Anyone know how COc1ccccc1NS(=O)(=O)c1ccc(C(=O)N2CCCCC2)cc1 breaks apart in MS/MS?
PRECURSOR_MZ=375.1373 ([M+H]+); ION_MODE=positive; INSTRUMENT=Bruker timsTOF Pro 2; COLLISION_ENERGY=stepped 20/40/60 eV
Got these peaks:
80.0496 10
104.0259 27
108.0447 43
123.0684 100
161.1199 6
189.1156 47
311.1759 7
375.1381 36
Collision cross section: 191.8
